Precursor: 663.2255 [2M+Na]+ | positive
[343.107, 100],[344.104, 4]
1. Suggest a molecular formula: C16H17FN2O4
2. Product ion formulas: 343.107 C16H17FN2NaO4+
3. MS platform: Bruker timsTOF Pro 2
4. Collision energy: 20 eV
5. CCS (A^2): 245.6
